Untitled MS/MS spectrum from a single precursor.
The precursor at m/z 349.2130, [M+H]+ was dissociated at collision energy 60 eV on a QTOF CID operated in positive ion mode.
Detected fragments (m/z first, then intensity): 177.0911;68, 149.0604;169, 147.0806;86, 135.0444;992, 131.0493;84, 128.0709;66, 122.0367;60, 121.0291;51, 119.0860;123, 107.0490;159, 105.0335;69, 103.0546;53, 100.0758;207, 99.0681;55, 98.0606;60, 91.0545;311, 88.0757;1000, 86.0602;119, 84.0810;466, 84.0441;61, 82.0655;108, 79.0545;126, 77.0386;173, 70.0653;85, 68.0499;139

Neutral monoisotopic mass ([M+H]+): 349.2130 - 1.0073 = 348.2057 Da
Within 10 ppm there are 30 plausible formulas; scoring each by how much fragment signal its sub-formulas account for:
C12H28N8O2S +0.4 ppm, 72%
C19H28N2O4 +2.3 ppm, 100%
C17H25FN6O -4.8 ppm, 73%
C13H29N6O3P +5.3 ppm, 68%
C12H25FN8O3 +6.8 ppm, 68%
Alternative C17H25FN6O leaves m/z 149.0604 unexplained; C19H28N2O4 annotates it as C9H9O2+.
C19H28N2O4 (+2.3 ppm, RDBE 7) gives the best fit to the product ions.
With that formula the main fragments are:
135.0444 C8H7O2+, loss of C11H22N2O2
100.0758 C5H10NO+, loss of C14H19NO3; methylene-morpholinium
91.0545 C7H7+, loss of C12H22N2O4; benzyl/tropylium
88.0757 C4H10NO+, loss of C15H19NO3
84.0810 C5H10N+, loss of C14H19NO4
Possible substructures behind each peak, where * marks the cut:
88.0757 *OC(*)CN(C)C
84.0810 *CC(*)CN(C)C
Thus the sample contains 2-[(2,2-dimethyl-2,3-dihydro-1-benzofuran-7-yl)oxy]-1-{2-[(dimethylamino)methyl]morpholin-4-yl}ethan-1-one (C19H28N2O4), drawn as CN(C)CC1CN(C(=O)COc2cccc3c2OC(C)(C)C3)CCO1.
